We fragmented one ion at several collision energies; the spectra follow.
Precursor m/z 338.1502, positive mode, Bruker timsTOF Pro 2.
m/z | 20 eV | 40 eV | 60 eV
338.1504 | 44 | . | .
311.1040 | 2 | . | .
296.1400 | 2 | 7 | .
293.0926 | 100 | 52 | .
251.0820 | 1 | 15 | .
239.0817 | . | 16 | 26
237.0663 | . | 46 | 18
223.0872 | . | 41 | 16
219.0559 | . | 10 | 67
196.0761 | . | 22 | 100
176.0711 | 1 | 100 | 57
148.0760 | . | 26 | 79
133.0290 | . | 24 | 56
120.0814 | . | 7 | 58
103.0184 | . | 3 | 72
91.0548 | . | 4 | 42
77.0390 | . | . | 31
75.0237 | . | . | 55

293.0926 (C17H13N2O3+) is most intense at low collision energy but is overtaken by 196.0761 (C13H10NO+) at high collision energy.
Q: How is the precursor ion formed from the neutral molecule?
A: [M+H]+
Q: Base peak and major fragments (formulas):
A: 293.0926 C17H13N2O3+, 251.0820 C15H11N2O2+, 239.0817 C14H11N2O2+, 237.0663 C14H9N2O2+, 223.0872 C14H11N2O+, 219.0559 C14H7N2O+, 196.0761 C13H10NO+, 176.0711 C10H10NO2+
Q: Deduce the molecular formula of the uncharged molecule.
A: C19H19N3O3
Q: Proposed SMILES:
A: CN(C)C(=O)c1cccc(C(=O)Nc2ccc3c(c2)NC(=O)CC3)c1
